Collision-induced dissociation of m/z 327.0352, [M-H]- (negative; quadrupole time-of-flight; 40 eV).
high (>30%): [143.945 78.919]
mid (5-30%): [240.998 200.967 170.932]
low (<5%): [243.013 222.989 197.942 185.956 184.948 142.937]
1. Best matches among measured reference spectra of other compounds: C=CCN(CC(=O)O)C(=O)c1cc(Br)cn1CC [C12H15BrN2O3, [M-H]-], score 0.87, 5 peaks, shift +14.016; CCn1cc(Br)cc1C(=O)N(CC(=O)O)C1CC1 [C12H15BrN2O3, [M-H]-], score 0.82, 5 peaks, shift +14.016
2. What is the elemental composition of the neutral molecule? C13H17BrN2O3
3. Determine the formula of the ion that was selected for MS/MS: C13H16BrN2O3-
4. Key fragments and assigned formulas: 240.998 C9H10BrN2O-; 200.967 C6H6BrN2O-; 197.942 C6H3BrN2O-; 170.932 C5H2BrNO-; 143.945 C4H3BrN-; 78.919 Br-
5. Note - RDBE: 6
6. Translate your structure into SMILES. CC(C)n1cc(Br)cc1C(=O)N(CC(=O)O)C1CC1
